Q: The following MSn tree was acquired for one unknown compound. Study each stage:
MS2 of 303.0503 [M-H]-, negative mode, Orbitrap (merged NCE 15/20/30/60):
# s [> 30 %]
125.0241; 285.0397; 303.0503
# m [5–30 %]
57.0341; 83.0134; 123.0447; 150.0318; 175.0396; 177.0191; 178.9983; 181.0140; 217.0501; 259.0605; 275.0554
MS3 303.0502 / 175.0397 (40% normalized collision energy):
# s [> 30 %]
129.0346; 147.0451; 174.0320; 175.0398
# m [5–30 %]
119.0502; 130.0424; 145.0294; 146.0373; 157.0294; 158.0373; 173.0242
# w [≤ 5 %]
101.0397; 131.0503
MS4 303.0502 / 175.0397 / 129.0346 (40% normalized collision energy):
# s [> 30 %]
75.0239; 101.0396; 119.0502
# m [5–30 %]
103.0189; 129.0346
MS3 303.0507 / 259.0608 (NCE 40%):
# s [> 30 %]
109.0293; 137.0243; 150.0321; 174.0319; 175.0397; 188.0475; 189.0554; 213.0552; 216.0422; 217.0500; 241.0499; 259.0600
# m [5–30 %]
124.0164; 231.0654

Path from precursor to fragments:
C15H11O7-, minus CO2 gives C14H11O5-
FORMULA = C15H12O7
CLASS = Flavans
NAME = Taxifolin
SMILES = O=C1c2c(O)cc(O)cc2OC(c2ccc(O)c(O)c2)C1O
REPORTED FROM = Silybum marianum, Pinus sylvestris and 127 more
